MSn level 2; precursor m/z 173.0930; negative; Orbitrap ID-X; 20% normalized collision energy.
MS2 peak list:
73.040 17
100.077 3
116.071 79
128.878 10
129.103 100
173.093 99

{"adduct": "[M-H]-", "formula": "C7H14N2O3", "precursor_ion": "C7H13N2O3-", "class": "Carboxylic acids and derivatives / Amino acids, peptides, and analogues", "smiles": "CC(C)C(NC(=O)CN)C(=O)O", "name": "Glycyl-L-valine"}
